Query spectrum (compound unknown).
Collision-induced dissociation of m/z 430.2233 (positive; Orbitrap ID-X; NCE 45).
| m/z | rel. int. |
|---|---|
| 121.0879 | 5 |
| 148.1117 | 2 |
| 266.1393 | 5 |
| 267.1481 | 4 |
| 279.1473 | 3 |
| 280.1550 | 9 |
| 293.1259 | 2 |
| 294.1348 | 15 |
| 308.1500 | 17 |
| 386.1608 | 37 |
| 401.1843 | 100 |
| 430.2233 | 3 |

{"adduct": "[M+H]+", "formula": "C25H27N5O2", "smiles": "CCN(CC)c1ccc(-n2nc3cc(C)c(NC(=O)COc4ccccc4)cc3n2)cc1"}
